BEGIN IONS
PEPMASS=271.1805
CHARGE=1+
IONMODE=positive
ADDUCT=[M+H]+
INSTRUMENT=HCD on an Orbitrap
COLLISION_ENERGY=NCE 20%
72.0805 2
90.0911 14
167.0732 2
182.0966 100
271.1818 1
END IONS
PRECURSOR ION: C17H23N2O+
FRAGMENTS: 182.0966 C13H12N+, 90.0911 C4H12NO+
FORMULA: C17H22N2O
GROUPS: tertiary amine; benzene ring; pyridine
SMILES: CN(C)CCOC(C)(c1ccccc1)c1ccccn1
NAME: UNII-WC177DTO9Q
